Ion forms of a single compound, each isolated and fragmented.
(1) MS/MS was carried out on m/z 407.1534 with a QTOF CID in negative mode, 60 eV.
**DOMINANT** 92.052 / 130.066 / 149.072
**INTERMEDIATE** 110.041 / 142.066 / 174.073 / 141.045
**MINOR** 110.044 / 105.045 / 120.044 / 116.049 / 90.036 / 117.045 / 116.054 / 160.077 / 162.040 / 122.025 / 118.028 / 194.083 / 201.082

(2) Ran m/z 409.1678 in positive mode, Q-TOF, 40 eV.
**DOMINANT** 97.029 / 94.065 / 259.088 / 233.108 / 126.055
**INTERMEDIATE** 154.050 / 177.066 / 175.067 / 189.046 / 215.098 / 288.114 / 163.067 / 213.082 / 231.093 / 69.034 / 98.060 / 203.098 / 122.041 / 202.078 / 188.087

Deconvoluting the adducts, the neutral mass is 408.1607 from 407.1534 as [M-H]-, 408.1605 from 409.1678 as [M+H]+.
Question: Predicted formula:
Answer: C22H21FN4O3
Question: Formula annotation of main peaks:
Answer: from the [M-H]- precursor, 149.072 C8H9N2O-; 141.045 C9H5N2-; 105.045 C6H5N2-
Question: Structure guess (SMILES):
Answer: O=C(CNC(=O)C1CCOC1c1cnn(-c2ccccc2F)c1)Nc1ccccc1
